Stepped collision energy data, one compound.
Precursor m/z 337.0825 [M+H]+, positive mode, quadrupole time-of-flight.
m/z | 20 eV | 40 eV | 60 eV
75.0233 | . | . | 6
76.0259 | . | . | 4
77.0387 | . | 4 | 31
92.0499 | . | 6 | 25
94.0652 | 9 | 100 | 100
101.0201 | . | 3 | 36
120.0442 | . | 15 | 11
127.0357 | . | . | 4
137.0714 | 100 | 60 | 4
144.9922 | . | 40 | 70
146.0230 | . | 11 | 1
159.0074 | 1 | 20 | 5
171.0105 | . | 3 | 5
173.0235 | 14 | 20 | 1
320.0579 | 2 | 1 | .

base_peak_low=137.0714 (C7H9N2O+); base_peak_high=94.0652 (C6H8N+)
FORMULA	C16H14F2N2O2S
NAME	3-{3-[(3,4-difluorophenyl)sulfanyl]propanamido}benzamide
SMILES	NC(=O)c1cccc(NC(=O)CCSc2ccc(F)c(F)c2)c1
